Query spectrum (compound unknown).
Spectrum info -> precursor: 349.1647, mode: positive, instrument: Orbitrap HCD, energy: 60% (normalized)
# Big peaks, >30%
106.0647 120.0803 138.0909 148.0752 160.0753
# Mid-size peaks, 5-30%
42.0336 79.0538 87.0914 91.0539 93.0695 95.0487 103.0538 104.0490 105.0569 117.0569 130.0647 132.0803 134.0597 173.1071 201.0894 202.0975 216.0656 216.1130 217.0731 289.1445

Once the [M+H]+ adduct is accounted for, M = 349.1647 - 1.0073 = 348.1574 Da.
Candidates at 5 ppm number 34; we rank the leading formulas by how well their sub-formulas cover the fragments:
C13H17FN10O +1.0 ppm, 96%
C10H18F2N10O2 -2.3 ppm, 96%
C20H20N4O2 -3.5 ppm, 96%
C11H22FN8O2P -3.8 ppm, 96%
C15H20F4N4O +0.3 ppm, 89%
Coverage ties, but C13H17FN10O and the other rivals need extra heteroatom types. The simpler C20H20N4O2 is right (-3.5 ppm; RDBE 13).
Fragment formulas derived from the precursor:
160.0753 C10H10NO+, loss of C10H11N3O
148.0752 C9H10NO+, loss of C11H11N3O
132.0803 C9H10N+, loss of C11H11N3O2
120.0803 C8H10N+, loss of C12H11N3O2
106.0647 C7H8N+, loss of C13H13N3O2
79.0538 C6H7+, loss of C14H14N4O2
42.0336 C2H4N+, loss of C18H17N3O2
Substructures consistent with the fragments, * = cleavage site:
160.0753 *C1CC(=O)N(c2ccccc2)C1
148.0752 *CC(=O)N(C*)c1ccccc1
120.0803 *c1cccc(N(C)C)c1
79.0538 *c1ccccc1
Solution: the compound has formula C20H20N4O2 and SMILES CN(C)c1cccc(-c2nc(C3CC(=O)N(c4ccccc4)C3)no2)c1.
Which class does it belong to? Pyrrolidines / Phenylpyrrolidines
